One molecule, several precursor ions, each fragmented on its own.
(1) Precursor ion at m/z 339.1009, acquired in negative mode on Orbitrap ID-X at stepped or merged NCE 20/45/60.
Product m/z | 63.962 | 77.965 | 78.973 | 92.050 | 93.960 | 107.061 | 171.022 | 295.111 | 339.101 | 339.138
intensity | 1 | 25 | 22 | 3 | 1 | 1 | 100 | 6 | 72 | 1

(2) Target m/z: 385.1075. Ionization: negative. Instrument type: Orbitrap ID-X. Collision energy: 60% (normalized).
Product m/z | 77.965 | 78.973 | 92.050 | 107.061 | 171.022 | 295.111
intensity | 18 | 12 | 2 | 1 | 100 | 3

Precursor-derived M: 340.1082 from 339.1009 as [M-H]-, 340.1093 from 385.1075 as [M+HCOO]-.
Provide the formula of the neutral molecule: C15H20N2O5S
Fragment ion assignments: from the [M-H]- precursor, 295.111 C14H19N2O3S-, 92.050 C6H6N-, 78.973 HNO2S-, 77.965 NO2S-
Proposed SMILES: CC1(C)CC(CCC(=O)Nc2ccc(S(N)(=O)=O)cc2)C(=O)O1
